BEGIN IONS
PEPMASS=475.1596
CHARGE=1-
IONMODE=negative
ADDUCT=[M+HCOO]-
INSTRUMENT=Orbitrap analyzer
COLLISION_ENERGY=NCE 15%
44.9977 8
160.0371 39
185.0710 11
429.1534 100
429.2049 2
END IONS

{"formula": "C22H21F3N4O2", "smiles": "Cc1ccc(-c2ccc(=O)n(CCCNC(=O)Nc3cccc(C(F)(F)F)c3)n2)cc1"}
